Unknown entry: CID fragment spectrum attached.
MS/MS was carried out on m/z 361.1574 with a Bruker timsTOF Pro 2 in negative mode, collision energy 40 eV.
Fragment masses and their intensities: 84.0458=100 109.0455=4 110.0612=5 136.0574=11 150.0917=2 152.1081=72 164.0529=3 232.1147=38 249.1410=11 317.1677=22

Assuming [M-H]-, what neutral mass results? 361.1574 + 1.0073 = 362.1647 Da.
A 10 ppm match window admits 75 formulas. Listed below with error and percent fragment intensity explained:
C12H23FN8O2S -0.5 ppm, 100%
C19H23FN2O4 +1.4 ppm, 100%
C13H27N6O2PS -1.9 ppm, 100%
Fragment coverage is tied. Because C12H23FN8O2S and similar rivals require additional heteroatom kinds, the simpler C19H23FN2O4 is chosen (+1.4 ppm; RDBE 9).
Subformula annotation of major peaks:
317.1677 C18H22FN2O2-, loss of carbon dioxide (CO2)
249.1410 C14H18FN2O-, loss of C5H4O3
232.1147 C14H15FNO-, loss of C5H7NO3
152.1081 C9H14NO-, loss of C10H8FNO3
84.0458 C4H6NO-, loss of C15H16FNO3
These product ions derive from Cc1ccc(CNC(=O)C2CCN(C(=O)C3(C(=O)O)CC3)CC2)cc1F, molecular formula C19H23FN2O4.
